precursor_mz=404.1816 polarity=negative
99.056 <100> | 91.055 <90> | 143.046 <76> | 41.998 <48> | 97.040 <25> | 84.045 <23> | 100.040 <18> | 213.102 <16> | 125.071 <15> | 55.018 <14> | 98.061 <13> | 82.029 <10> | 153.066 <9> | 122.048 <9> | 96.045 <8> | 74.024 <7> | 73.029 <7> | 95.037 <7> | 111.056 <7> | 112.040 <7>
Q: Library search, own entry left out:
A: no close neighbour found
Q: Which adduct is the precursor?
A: [M-H]-
Q: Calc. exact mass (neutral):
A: 405.1900
Q: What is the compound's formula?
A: C20H27N3O6
Q: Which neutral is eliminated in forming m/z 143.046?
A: C15H19NO3
Q: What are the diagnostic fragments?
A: 41.998 = cyanate
Q: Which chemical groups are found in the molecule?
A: carboxylic acid; ester; amide; imide; secondary amine; urea; benzene ring
Q: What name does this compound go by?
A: imidapril
Q: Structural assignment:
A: CCOC(=O)C(CCc1ccccc1)NC(C)C(=O)N1C(=O)N(C)CC1C(=O)O
Q: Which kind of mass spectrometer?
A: Orbitrap ID-X
Q: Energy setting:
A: 60% (normalized)
